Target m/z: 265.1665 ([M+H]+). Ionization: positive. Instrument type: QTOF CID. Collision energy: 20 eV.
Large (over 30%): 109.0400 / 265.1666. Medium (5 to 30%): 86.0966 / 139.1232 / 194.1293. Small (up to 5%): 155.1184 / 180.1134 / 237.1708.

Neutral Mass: 264.1586
Precursor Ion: C13H21N4O2+
Fragments: 237.1708 C12H21N4O+; 194.1293 C10H16N3O+; 139.1232 C8H15N2+; 109.0400 C5H5N2O+; 86.0966 C5H12N+
Neutral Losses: CO (carbon monoxide) to 237.1708
Formula: C13H20N4O2
Rdbe: 6
Groups: amide, lactam, piperazine, pyrazole
Smiles: CC1C(C)N(C(=O)c2ccn(C)n2)C(C)C(=O)N1C
Name: 1,3,5,6-tetramethyl-4-(1-methyl-1H-pyrazole-3-carbonyl)piperazin-2-one
